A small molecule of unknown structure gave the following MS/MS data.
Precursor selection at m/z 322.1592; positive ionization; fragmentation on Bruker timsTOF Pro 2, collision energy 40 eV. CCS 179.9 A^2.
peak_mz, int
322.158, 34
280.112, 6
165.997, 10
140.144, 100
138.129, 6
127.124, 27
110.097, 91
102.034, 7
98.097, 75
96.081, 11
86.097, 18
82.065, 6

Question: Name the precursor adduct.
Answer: [M+H]+
Question: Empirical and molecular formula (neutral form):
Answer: C16H23N3O2S
Question: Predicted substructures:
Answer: tertiary amine; nitrile; sulfonamide; benzene ring; piperidine
Question: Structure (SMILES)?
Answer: CCCN1CCC(CNS(=O)(=O)c2cccc(C#N)c2)CC1
Question: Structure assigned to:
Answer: 3-cyano-N-[(1-propylpiperidin-4-yl)methyl]benzene-1-sulfonamide
